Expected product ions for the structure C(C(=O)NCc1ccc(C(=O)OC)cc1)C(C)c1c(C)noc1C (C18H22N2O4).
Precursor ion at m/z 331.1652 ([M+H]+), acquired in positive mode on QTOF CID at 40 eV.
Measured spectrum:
82.065:0.31
105.034:0.07
105.057:0.10
106.065:0.22
118.042:0.12
121.065:0.41
124.076:1.00
132.045:0.12
134.061:0.38
146.061:0.08
147.068:0.26
149.060:0.71
166.086:0.05
175.062:0.08
228.126:0.10
299.139:0.71
Ion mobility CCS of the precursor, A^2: 166.5
